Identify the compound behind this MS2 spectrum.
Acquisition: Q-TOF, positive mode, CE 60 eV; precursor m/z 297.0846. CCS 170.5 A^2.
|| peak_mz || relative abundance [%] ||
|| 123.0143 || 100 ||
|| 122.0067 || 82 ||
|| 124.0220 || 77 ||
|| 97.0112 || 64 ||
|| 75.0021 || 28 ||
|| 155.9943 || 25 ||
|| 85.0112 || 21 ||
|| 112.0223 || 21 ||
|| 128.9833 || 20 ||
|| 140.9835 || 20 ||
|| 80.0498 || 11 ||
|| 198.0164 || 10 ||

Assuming [M+H]+, what neutral mass results? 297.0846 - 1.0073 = 296.0773 Da.
Mass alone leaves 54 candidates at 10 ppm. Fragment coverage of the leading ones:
C12H16N4OS2 +2.6 ppm, 100%
C9H12ClF3N6 +3.1 ppm, 88%
C10H18FN2O3PS +4.5 ppm, 100%
C9H14F2N4O3S +6.3 ppm, 100%
C14H17ClN2OS +7.8 ppm, 86%
Equal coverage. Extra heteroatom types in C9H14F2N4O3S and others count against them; C12H16N4OS2 stands (+2.6 ppm, RDBE 7).
Fragment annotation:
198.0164 C7H8N3S2+, loss of C5H9NO
97.0112 C5H5S+, loss of C7H12N4OS
85.0112 C4H5S+, loss of C8H12N4OS
80.0498 C5H6N+, loss of C7H11N3OS2
Which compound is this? 3-(butan-2-yl)-1-[3-(3-methylthiophen-2-yl)-1,2,4-thiadiazol-5-yl]urea, C12H16N4OS2, SMILES CCC(C)NC(=O)Nc1nc(-c2sccc2C)ns1.
